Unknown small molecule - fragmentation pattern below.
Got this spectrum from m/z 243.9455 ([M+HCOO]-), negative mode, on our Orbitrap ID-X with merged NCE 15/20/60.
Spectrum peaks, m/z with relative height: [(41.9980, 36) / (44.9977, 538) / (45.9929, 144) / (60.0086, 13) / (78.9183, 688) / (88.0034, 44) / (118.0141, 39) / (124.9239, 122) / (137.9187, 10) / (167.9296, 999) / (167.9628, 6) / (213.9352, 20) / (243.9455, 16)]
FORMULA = C3H6BrNO4
GROUPS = alcohol, nitro
SMILES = O=[N+]([O-])C(Br)(CO)CO
NAME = bronopol
